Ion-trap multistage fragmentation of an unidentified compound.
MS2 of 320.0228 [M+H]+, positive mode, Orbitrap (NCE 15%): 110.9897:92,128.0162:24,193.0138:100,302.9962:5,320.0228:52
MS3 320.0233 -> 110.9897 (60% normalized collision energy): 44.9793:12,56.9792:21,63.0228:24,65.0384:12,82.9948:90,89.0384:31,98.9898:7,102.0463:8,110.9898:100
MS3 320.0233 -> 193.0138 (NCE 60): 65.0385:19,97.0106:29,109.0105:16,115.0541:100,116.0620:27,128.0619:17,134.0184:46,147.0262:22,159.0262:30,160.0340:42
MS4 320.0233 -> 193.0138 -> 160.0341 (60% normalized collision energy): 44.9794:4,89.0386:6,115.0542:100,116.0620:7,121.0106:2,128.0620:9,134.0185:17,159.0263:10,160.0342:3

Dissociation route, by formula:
C15H14NOS3+ -(C10H11NS2)-> C5H3OS+
C15H14NOS3+ -(C5H5NOS)-> C10H9S2+ -(HS)-> C10H8S+
1. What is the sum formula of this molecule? C15H13NOS3
2. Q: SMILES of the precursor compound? O=C(NCCc1ccc(-c2cccs2)s1)c1cccs1
3. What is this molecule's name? N-(2-{[2,2'-bithiophene]-5-yl}ethyl)thiophene-2-carboxamide
